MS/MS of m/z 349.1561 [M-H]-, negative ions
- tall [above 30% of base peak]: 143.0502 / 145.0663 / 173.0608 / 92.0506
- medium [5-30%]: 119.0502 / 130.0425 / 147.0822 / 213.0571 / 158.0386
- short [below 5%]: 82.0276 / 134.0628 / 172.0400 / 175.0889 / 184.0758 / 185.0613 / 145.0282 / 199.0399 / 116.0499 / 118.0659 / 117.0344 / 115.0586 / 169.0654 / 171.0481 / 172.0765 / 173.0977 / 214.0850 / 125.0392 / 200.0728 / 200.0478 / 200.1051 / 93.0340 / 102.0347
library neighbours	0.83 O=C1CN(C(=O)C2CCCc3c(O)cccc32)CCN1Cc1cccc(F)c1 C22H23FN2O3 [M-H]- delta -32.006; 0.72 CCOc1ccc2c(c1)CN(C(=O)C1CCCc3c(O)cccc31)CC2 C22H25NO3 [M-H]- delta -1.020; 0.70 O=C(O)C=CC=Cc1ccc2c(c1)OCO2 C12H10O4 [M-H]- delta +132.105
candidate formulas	C12H24FN6O3P (+0.6 ppm), C21H22N2O3 (+1.0 ppm), C18H32Cl2S (+9.1 ppm); 56 CHNOPSFCl formulas within 10 ppm
formula	C21H22N2O3
fragments	173.0608 C11H9O2-; 145.0663 C10H9O-; 143.0502 C10H7O-; 119.0502 C8H7O-; 92.0506 C6H6N-
groups	amide, lactam, phenol, benzene ring, piperazine
smiles	O=C(C1CCCc2c(O)cccc21)N1CCN(c2ccccc2)C(=O)C1
instrument	Bruker timsTOF Pro 2
collision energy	60 eV
ccs	187.1
